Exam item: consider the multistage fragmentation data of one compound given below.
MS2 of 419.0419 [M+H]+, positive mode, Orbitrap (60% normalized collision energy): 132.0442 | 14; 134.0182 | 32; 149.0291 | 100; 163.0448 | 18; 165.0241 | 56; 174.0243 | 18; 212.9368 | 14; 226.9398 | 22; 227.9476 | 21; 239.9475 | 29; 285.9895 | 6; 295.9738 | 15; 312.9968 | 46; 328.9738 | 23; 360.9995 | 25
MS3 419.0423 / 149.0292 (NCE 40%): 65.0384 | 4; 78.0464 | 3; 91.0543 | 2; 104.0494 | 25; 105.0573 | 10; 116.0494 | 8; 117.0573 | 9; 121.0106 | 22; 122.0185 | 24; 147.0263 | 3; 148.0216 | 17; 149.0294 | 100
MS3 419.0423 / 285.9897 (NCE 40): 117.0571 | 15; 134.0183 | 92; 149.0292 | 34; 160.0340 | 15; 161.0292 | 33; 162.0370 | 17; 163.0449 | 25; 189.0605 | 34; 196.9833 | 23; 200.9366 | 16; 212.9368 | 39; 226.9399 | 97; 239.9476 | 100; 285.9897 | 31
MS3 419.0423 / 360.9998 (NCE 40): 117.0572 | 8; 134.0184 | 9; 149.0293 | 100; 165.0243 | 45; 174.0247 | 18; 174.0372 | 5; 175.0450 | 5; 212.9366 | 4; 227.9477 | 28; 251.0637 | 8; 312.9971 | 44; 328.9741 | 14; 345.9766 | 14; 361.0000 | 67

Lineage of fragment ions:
C19H20BrN2O2S+, minus C3H6O gives C16H14BrN2OS+
1. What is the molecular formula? C19H19BrN2O2S
2. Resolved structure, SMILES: COc1ccccc1N=c1scc(-c2ccc(Br)cc2)n1CCCO
